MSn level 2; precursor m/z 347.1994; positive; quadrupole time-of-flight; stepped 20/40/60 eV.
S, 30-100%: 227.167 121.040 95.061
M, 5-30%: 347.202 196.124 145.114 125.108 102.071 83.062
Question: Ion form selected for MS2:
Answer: [M+H]+
Question: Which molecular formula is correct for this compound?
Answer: C17H23FN6O
Question: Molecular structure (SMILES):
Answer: CN(CC1CC(F)CN1Cc1nccn1C)C(=O)Nc1cccnc1
